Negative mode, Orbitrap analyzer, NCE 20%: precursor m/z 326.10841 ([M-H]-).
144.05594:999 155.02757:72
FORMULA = C16H17N5OS
GROUPS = urea, pyridine, thiophene, pyrazole
SMILES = c1cc(-c2cnn(CCNC(=O)NCc3cccs3)c2)ccn1
